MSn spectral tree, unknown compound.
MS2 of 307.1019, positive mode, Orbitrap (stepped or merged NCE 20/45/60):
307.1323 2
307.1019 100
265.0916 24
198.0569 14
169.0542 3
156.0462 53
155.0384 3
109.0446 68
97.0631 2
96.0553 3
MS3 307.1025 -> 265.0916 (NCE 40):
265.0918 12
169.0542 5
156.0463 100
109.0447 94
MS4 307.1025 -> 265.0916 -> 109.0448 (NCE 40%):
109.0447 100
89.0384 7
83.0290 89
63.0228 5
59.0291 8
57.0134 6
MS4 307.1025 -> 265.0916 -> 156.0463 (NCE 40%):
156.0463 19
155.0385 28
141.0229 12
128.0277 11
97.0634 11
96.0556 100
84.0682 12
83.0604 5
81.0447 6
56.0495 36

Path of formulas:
C14H16FN4OS+ -(C2H2O)-> C12H14FN4S+ -(C5H8N4S)-> C7H6F+
C14H16FN4OS+ -(C2H2O)-> C12H14FN4S+ -(C7H6F)-> C5H8N4S+
ADDUCT: [M+H]+
FORMULA: C14H15FN4OS
SMILES: CC(=O)N1CCCn2c(SCc3ccc(F)cc3)nnc21
